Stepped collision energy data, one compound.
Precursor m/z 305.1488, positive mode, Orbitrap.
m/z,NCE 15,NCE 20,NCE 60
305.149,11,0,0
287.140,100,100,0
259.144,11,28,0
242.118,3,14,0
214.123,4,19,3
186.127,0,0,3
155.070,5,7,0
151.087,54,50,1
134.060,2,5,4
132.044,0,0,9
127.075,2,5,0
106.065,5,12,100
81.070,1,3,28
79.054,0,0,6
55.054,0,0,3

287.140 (C16H19N2O3+) dominates at low energy and 106.065 (C7H8N+) at high energy.
1. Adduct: [M+H]+
2. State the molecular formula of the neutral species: C16H20N2O4
3. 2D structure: NC(=O)Cc1ccc(NC(=O)C2CCCC(C(=O)O)C2)cc1
